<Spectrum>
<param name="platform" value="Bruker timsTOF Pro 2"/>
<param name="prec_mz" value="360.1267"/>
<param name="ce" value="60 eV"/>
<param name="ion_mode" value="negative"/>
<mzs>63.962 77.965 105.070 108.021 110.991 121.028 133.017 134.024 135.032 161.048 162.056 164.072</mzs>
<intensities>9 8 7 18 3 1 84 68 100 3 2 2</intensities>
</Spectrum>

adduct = [M-H]-
formula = C19H23NO4S
smiles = CCOc1ccc2c(c1)C(NS(=O)(=O)Cc1ccccc1C)CCO2
name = N-(6-ethoxy-3,4-dihydro-2H-1-benzopyran-4-yl)-1-(2-methylphenyl)methanesulfonamide
